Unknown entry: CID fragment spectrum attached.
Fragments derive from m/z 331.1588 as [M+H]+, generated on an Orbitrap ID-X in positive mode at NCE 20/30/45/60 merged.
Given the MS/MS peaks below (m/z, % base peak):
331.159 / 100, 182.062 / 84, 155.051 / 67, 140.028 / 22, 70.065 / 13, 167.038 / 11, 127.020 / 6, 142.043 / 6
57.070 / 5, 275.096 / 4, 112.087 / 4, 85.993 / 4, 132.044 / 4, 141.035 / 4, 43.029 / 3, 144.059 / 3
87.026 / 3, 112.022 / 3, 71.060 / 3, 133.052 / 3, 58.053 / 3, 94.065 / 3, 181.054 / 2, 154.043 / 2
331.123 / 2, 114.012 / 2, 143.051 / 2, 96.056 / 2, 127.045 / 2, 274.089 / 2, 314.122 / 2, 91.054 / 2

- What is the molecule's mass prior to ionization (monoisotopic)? 330.1514
- Molecular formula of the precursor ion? C17H23N4OS+
- Peak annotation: 182.062 C7H10N4S+, 167.038 C6H7N4S+, 57.070 C4H9+
- Write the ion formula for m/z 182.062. C7H10N4S+
- Diagnostic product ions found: 57.070 = butyl cation
- Elemental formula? C17H22N4OS
- Determine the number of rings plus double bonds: 9
- SMILES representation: CC(C)c1nnc2sc(COc3ccc(C(C)(C)C)cc3)nn12
